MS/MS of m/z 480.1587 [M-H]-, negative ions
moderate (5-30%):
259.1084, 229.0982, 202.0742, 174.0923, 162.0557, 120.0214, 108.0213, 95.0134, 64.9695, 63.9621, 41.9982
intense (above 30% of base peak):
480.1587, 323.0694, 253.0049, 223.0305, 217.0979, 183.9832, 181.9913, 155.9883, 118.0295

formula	C25H27N3O5S
fragments	323.0694 C14H15N2O5S-, 259.1084 C14H15N2O3-, 229.0982 C13H13N2O2-, 217.0979 C12H13N2O2-, 181.9913 C7H4NO3S-, 174.0923 C11H12NO-, 64.9695 HO2S-, 63.9621 O2S-
smiles	CCc1noc(NC(C)=O)c1-c1ccc(OC)c(S(=O)(=O)N2CC=C(c3ccccc3)CC2)c1
name	N-(3-ETHYL-4-{4-METHOXY-3-[(4-PHENYL-1,2,3,6-TETRAHYDROPYRIDIN-1-YL)SULFONYL]PHENYL}-1,2-OXAZOL-5-YL)ACETAMIDE
instrument	Orbitrap ID-X
collision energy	merged NCE 20/45/60
